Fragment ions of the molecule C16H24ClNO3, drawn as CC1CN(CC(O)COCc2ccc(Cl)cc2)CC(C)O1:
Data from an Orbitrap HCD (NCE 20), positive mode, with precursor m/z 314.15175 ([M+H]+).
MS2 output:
over 30%: [314.15210 [C16H25ClNO3+], 125.01483 [C7H6Cl+]]
5 to 30%: [188.12783 [C9H18NO3+]]
up to 5%: [244.10773, 128.10667 [C7H14NO+], 172.13283 [C9H18NO2+]]
